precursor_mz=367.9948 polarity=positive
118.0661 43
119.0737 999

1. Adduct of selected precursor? [M+H]+
2. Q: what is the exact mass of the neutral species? 366.9878
3. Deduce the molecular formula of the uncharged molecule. C15H14BrNO3S
4. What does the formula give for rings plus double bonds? 9
5. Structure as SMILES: COc1cc(S(=O)(=O)N2CCc3ccccc32)ccc1Br
6. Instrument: Bruker timsTOF Pro 2
7. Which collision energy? 20 eV
8. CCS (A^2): 167.0
